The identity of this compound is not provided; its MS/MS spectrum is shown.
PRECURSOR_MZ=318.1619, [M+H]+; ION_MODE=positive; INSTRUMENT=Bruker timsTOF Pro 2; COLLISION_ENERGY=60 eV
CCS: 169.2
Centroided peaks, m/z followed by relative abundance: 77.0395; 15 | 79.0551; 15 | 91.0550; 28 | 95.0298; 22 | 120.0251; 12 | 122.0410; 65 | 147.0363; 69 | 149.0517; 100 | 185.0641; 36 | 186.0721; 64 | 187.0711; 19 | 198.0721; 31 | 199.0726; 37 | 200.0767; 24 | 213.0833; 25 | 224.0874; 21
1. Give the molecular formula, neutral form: C17H20FN3O2
2. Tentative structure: N#Cc1cc(F)ccc1N1CCC(C2OCCC2C(N)=O)CC1
